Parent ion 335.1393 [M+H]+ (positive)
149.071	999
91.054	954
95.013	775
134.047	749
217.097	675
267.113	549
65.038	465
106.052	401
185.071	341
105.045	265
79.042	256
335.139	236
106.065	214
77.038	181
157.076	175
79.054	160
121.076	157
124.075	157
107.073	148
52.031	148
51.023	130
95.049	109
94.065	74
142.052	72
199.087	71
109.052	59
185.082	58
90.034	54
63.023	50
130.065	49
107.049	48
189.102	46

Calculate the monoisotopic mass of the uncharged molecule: 334.1317
Neutral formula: C20H18N2O3
Main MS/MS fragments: 149.071 C8H9N2O+, 95.013 C5H3O2+, 91.054 C7H7+
SMILES: Cc1ccc(NC(=O)c2ccco2)cc1NC(=O)Cc1ccccc1
MS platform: Orbitrap ID-X, MSn scans merged into one pseudo-MS2
Which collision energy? NCE 20/30/40/60 merged
